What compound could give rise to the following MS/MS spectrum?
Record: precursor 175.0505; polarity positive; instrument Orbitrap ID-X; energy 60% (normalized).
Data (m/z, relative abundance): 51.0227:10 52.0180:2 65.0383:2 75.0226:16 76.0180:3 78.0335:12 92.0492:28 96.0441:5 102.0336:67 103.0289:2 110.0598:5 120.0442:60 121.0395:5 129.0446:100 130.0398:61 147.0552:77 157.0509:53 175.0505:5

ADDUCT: [M+H]+
NEUTRAL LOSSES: CO (carbon monoxide) to 147.0552, CH2O2 (formic acid (or H2O + CO)) to 129.0446
FORMULA: C9H6N2O2
SMILES: O=C(O)c1cccc2nccnc12
NAME: quinoxaline-5-carboxylic acid
